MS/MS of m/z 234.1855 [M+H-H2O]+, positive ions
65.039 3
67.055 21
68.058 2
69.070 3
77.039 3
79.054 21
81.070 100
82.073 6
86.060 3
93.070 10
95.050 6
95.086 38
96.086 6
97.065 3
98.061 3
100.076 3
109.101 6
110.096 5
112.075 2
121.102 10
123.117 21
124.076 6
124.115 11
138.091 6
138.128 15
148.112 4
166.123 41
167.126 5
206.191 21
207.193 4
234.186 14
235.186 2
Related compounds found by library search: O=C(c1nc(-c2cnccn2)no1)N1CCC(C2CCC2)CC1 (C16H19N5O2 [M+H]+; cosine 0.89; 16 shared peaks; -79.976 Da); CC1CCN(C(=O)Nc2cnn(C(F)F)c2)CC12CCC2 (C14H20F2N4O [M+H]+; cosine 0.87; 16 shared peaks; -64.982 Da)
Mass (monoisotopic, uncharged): 251.1885
Formula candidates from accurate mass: C15H25NO2 (+1.0 ppm), C8H25N7S (-1.7 ppm), C12H26FNO3 (-3.5 ppm), C10H26ClN5 (+4.4 ppm), C8H22FN7O (+7.2 ppm)
MolecularFormula: C15H25NO2
Major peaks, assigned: 206.191 C14H24N+, 166.123 C10H16NO+, 123.117 C9H15+, 95.086 C7H11+, 81.070 C6H9+
Annotated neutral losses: CO (carbon monoxide) to 206.191
Best-matching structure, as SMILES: CC(O)(C(=O)N1CCC2(CCCC2)CC1)C1CC1
Instrument: Bruker timsTOF Pro 2
CE: 40 eV
Collision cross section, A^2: 155.2
